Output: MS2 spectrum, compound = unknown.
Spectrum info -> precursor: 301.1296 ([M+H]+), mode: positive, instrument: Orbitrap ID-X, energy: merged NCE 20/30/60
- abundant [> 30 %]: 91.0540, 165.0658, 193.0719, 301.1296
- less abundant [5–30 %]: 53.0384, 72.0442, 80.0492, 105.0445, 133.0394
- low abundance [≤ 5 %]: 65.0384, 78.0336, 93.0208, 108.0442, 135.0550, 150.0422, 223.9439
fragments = 193.0719 C8H9N4O2+; 91.0540 C7H7+
diagnostic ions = 91.0540 = benzyl/tropylium
formula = C15H16N4O3
groups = methoxy; benzene ring; pyrazole; pyrimidine
smiles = COc1nc(OC)c2c(COCc3ccccc3)[nH]nc2n1
